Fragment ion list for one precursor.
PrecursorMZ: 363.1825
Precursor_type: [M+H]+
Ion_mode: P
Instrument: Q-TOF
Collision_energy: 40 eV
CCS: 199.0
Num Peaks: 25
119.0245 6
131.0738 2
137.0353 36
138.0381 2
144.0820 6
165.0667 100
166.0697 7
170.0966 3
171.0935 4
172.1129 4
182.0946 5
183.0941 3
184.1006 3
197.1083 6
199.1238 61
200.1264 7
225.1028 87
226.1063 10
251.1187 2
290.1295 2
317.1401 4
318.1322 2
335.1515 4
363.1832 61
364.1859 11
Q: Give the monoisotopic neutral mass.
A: 362.1743
Q: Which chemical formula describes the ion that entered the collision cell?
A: C21H23N4O2+
Q: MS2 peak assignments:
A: 225.1028 C14H13N2O+, 199.1238 C13H15N2+, 165.0667 C8H9N2O2+, 137.0353 C6H5N2O2+, 119.0245 C6H3N2O+
Q: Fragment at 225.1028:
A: C14H13N2O+
Q: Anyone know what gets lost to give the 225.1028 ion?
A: C7H10N2O
Q: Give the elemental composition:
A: C21H22N4O2
Q: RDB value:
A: 13
Q: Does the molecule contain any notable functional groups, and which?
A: amide; benzene ring; pyridine; pyrazole
Q: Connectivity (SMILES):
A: CCn1cc(NC(=O)c2nn(-c3ccccc3C)c3c2CCC3)ccc1=O
